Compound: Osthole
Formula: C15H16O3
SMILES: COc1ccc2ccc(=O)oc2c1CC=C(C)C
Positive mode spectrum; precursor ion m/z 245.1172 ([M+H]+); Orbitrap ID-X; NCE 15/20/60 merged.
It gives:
peak	peak_mz	Abundance	Annotation
1	77.0384	2.2	C6H5+
2	95.0490	7.0
3	103.0540	37.5	C8H7+
4	131.0490	47.9	C9H7O+
5	189.0550	100.0	C11H9O3+
6	245.1178	18.1	C15H17O3+
